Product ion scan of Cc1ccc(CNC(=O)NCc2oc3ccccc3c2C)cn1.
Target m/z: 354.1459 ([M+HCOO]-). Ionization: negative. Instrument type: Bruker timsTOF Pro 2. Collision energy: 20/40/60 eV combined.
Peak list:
133.065: 91% "C9H9O-", 160.077: 100% "C10H10NO-", 186.056: 6% "C11H8NO2-", 188.081: 3%, 308.141: 49% "C18H18N3O2-"
CCS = 191.8
